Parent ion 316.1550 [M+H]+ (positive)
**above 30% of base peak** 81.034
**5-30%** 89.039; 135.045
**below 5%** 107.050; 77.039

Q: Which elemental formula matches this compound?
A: C18H21NO4
Q: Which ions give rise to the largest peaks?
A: 135.045 C8H7O2+; 107.050 C7H7O+; 89.039 C7H5+; 81.034 C5H5O+
Q: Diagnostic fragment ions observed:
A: 77.039 = phenyl
Q: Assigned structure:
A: c1(CN(CC2CCCO2)C(=O)c2ccc(CO)cc2)ccco1
Q: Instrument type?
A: Bruker timsTOF Pro 2
Q: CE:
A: 60 eV
Q: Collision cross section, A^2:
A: 174.9
